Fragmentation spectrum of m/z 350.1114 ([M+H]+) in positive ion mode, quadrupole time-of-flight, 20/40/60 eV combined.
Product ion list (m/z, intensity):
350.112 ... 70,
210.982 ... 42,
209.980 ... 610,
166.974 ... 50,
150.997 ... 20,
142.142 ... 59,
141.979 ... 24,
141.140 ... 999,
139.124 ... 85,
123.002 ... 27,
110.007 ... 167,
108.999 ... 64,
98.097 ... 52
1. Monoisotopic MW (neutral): 349.1031
2. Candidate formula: C15H19N5OS2
3. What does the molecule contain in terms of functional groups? tertiary amine; urea; piperidine; piperazine; thiophene
4. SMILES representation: c1(-c2ccsc2)nnc(NC(=O)N2CCN3CCCCC3C2)s1
